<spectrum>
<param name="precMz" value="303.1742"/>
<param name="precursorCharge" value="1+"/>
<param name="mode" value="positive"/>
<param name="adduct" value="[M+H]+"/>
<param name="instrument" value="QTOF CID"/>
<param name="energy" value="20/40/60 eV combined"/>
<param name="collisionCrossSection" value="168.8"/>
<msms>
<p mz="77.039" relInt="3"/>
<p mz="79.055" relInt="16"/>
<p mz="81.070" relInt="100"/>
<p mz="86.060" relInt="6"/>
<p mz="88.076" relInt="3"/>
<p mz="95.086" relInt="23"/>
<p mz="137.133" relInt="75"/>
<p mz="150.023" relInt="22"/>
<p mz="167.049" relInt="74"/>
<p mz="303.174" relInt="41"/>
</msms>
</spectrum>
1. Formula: C14H26N2O3S
2. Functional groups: sulfonamide; morpholine
3. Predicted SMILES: CC1(C)C2CCC1(C)C(NS(=O)(=O)N1CCOCC1)C2
4. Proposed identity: N-{1,7,7-trimethylbicyclo[2.2.1]heptan-2-yl}morpholine-4-sulfonamide
